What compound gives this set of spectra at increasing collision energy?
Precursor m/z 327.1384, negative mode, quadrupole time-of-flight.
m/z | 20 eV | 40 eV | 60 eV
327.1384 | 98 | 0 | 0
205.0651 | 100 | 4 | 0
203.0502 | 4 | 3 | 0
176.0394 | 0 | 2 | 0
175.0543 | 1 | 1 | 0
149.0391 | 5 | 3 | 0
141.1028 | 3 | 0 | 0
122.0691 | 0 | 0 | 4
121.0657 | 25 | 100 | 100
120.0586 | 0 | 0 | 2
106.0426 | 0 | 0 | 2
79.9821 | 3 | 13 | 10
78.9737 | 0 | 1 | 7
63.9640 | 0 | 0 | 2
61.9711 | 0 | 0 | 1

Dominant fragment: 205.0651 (C7H13N2O3S-) at low energy, 121.0657 (C8H9O-) at high energy.
Adduct	[M-H]-
Formula	C15H24N2O4S
Smiles	Cc1ccc(C)c(OCC(O)CN2CCC(S(N)(=O)=O)C2)c1
Name	1-[3-(2,5-dimethylphenoxy)-2-hydroxypropyl]pyrrolidine-3-sulfonamide
